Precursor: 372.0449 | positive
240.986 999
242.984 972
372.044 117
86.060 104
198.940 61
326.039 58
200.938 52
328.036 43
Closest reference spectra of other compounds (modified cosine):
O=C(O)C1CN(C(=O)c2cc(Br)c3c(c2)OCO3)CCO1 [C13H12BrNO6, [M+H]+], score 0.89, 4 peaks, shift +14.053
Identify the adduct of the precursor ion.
[M+H]+
Which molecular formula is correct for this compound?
C15H18BrNO5
Annotate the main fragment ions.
240.986 C10H10BrO2+, 198.940 C7H4BrO2+, 86.060 C4H8NO+
What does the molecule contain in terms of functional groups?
carboxylic acid; amide; benzene ring; morpholine; aryl bromide
What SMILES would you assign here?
CC(C)Oc1cc(Br)cc(C(=O)N2CCOCC2C(=O)O)c1
Proper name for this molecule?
4-[3-bromo-5-(propan-2-yloxy)benzoyl]morpholine-3-carboxylic acid
Instrument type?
Bruker timsTOF Pro 2
Which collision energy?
20 eV
CCS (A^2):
181.4
